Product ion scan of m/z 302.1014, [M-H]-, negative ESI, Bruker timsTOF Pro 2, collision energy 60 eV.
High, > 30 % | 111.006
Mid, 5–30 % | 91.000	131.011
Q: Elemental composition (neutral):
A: C14H16F3NO3
Q: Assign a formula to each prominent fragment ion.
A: 131.011 C6H2F3-, 111.006 C6HF2-
Q: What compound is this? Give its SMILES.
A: O=C(NCC1(CCO)CCOC1)c1cc(F)c(F)c(F)c1
